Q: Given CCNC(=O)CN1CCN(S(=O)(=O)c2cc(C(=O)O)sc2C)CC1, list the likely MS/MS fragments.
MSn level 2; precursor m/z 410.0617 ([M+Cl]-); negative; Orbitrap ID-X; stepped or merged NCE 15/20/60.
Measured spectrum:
peakList <- data.frame(mz = c(63.9620, 64.9699, 79.9809, 82.0295, 97.0115, 160.9736, 161.0391, 163.0547, 168.1142, 175.9846, 330.0951, 374.0849),
  intensity = c(0.07, 0.19, 0.06, 0.06, 0.15, 0.10, 0.04, 0.03, 0.03, 0.29, 1.00, 0.28),
  annotation = c("O2S-", "HO2S-", "H2NO2S-", "C4H4NO-", "C5H5S-", "C5H5O2S2-", "C5H9N2O2S-", "C5H11N2O2S-", "C8H14N3O-", "C5H6NO2S2-", "C13H20N3O3S2-", "C14H20N3O5S2-"))
